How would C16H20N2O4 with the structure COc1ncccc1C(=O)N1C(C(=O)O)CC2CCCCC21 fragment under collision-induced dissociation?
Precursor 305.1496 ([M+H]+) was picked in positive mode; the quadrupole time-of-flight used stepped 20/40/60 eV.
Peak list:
+++ [> 30 %]: 136.040 [C7H6NO2+]
++ [5–30 %]: 305.151 [C16H21N2O4+] / 78.034 [C5H4N+] / 259.145 [C15H19N2O2+] / 80.050 [C5H6N+]
+ [≤ 5 %]: 106.030 [C6H4NO+] / 124.113 [C8H14N+] / 108.045 [C6H6NO+]
Ion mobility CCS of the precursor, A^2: 167.5
